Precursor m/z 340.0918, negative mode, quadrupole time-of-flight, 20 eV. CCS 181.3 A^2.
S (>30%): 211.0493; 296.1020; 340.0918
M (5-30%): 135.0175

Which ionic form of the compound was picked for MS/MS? [M-H]-
Mass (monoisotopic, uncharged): 341.0987
Which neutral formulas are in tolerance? C15H14F3N3O3 (+1.0 ppm), C12H16ClN7O3 (-3.6 ppm), C14H20N3O3PS (+8.1 ppm), C13H16FN5O3S (+9.6 ppm); 80 CHNOPSFCl formulas within 10 ppm
Write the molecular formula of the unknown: C15H14F3N3O3
Annotate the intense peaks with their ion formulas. 296.1020 C14H13F3N3O-, 211.0493 C10H6F3N2-, 135.0175 C4H2F3N2-
functional_groups: carboxylic acid, amide, benzene ring, pyrazole, trifluoromethyl
Structure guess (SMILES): CC(C)(NC(=O)c1cccc(-n2nccc2C(F)(F)F)c1)C(=O)O
